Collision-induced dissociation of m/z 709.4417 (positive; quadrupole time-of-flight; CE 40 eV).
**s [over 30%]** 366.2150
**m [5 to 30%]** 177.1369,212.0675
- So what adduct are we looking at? [2M+Na]+
- Give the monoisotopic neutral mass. 343.2260
- Molecular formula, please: C20H29N3O2
- Can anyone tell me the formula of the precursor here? C40H58N6NaO4+
- What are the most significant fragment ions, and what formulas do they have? 366.2150 C20H29N3NaO2+, 212.0675 C11H11NNaO2+, 177.1369 C9H18N2Na+
- Rings/DBs: 8
- Identify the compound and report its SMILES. c1ccc2c(c1)OCCC2CNC(=O)N1CCCC2CN(C)CCC21
